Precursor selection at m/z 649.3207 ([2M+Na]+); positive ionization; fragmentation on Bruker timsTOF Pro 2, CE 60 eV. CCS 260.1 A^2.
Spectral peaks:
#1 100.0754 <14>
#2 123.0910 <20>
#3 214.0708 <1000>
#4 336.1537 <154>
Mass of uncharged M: 313.1651. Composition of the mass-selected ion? C30H38N14NaO2+. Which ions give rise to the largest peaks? 336.1537 C15H19N7NaO+; 214.0708 C8H9N5NaO+. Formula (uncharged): C15H19N7O. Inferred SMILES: Cc1cc(C)n2nc(C(=O)NC(C)c3cnn(C)c3C)nc2n1.
